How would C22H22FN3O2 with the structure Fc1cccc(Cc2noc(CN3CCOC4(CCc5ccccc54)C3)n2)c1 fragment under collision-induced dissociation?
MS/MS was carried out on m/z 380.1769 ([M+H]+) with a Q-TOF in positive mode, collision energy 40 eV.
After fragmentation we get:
(74.0601,7), (109.0452,4), (117.0703,4), (127.0547,3), (128.0624,9), (129.0704,100), (131.0849,4), (157.0892,4), (158.0967,11), (184.1122,2), (189.1149,4), (202.1233,61).
